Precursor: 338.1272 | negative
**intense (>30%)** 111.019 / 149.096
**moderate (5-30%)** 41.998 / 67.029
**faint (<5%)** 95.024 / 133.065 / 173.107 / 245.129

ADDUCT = [M+Cl]-
CANDIDATE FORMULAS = C16H21N3O3 (-1.6 ppm), C10H22N7O2P (+1.8 ppm), C8H23ClFN7O2 (-2.6 ppm), C16H24ClF2N (+4.2 ppm), C11H24F3N3OS (-4.7 ppm); 12 CHNOPSFCl formulas within 5 ppm
FORMULA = C16H21N3O3
FRAGMENTS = 67.029 C3H3N2-; 41.998 CNO-
DIAGNOSTIC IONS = 41.998 = cyanate
RDBE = 8
SMILES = Cc1nonc1NC(=O)C(C)Oc1ccc(C(C)(C)C)cc1
INSTRUMENT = Orbitrap ID-X
COLLISION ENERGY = NCE 60
